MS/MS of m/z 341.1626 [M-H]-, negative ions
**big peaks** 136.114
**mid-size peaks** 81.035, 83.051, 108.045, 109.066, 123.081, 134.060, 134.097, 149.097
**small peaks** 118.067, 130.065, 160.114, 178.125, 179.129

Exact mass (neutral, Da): 342.1692
Possible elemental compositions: C18H22N4O3 (+2.0 ppm), C14H26F3N2O2P (+4.3 ppm), C13H31ClN4S2 (+5.9 ppm), C18H22F4N2 (-5.9 ppm), C23H22N2O (-9.8 ppm); 48 CHNOPSFCl formulas within 10 ppm
Deduce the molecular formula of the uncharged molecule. C18H22N4O3
Interpreted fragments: 149.097 C10H13O-; 136.114 C9H14N-; 134.097 C9H12N-; 134.060 C8H8NO-; 123.081 C8H11O-; 108.045 C6H6NO-; 83.051 C5H7O-; 81.035 C5H5O-
Total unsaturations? 10
SMILES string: Cc1ccc(C2CC(C)CCN2C(=O)Nc2ccc(C(N)=O)nc2)o1
Which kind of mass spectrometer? Bruker timsTOF Pro 2
CE: 60 eV
Collision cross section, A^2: 192.0
